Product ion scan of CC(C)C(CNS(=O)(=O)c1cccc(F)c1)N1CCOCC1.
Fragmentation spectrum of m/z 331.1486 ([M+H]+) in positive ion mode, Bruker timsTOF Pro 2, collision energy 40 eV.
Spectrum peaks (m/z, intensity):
**big peaks** 95.0292 [C6H4F+]; 158.9917 [C6H4FO2S+]
**mid-size peaks** 88.0757 [C4H10NO+]; 100.0758 [C5H10NO+]; 160.9880; 188.0181 [C7H7FNO2S+]
**small peaks** 70.0653 [C4H8N+]; 142.1227 [C8H16NO+]
CCS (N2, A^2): 173.2
